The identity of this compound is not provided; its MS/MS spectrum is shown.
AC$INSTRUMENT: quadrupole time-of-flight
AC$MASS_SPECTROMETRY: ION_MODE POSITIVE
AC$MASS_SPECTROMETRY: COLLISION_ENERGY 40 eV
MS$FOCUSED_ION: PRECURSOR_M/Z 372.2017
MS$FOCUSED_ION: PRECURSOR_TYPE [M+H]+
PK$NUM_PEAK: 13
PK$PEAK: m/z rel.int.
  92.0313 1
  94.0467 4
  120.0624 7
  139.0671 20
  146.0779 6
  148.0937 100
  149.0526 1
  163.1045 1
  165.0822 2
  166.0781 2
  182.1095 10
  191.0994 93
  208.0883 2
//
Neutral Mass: 371.1933
Precursor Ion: C17H25F3N5O+
Formula: C17H24F3N5O
Groups: tertiary amine; aniline nitrogen; urea; pyridine; piperazine; pyrrolidine; aryl fluoride
Smiles: O=C(NCC1CCCN1CC(F)F)N1CCN(c2ncccc2F)CC1
